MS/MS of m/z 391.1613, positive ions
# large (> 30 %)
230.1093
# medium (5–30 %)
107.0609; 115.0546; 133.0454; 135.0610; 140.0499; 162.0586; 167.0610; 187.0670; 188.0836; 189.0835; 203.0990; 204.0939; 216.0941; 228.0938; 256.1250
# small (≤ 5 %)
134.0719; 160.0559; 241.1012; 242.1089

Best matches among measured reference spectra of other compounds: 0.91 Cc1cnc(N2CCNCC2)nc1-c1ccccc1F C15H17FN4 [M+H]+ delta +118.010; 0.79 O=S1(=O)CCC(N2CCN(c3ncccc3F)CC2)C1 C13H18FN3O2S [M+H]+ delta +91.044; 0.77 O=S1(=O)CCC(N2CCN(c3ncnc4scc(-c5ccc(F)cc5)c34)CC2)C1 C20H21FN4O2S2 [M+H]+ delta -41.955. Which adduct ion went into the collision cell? [M+H]+. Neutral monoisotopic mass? 390.1526. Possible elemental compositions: C19H23FN4O2S (+3.7 ppm), C11H19FN10O5 (+4.2 ppm), C11H27FN6O4S2 (+5.4 ppm), C13H28FN2O8P (-6.9 ppm), C12H20F2N10OS (+7.7 ppm); 122 CHNOPSFCl formulas within 10 ppm. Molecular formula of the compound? C19H23FN4O2S. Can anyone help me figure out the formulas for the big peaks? 256.1250 C15H15FN3+; 230.1093 C13H13FN3+; 228.0938 C13H11FN3+; 216.0941 C12H11FN3+; 204.0939 C11H11FN3+; 189.0835 C11H10FN2+; 187.0670 C11H8FN2+; 162.0586 C6H12NO2S+. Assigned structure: c1ccc(-c2nc(N3CCN(C4CCS(=O)(=O)C4)CC3)ncc2C)c(F)c1. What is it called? 3-{4-[4-(2-fluorophenyl)-5-methylpyrimidin-2-yl]piperazin-1-yl}-1lambda6-thiolane-1,1-dione. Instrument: Bruker timsTOF Pro 2. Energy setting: 60 eV. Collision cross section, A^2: 187.7.
